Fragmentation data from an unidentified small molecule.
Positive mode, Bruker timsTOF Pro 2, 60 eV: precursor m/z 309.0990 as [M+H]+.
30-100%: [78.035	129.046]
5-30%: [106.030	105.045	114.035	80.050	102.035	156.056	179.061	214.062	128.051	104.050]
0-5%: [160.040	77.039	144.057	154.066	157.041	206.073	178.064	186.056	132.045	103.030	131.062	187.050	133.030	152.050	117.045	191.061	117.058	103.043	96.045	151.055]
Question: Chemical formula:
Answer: C16H12N4O3
Question: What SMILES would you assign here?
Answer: O=C(Nc1[nH]ncc1-c1ccc2c(c1)OCO2)c1cccnc1
Question: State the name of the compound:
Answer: N-[4-(1,3-dioxaindan-5-yl)-1H-pyrazol-5-yl]pyridine-3-carboxamide
